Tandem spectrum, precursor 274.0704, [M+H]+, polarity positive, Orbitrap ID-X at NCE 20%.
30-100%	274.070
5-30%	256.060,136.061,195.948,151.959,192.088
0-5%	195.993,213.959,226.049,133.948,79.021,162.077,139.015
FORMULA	C8H12N5O4P
DIAGNOSTIC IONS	136.061 = protonated adenine
CLASS	Purines and purine derivatives
SMILES	C(OCCn1cnc2c(N)ncnc21)P(=O)(O)O
NAME	Adefovir
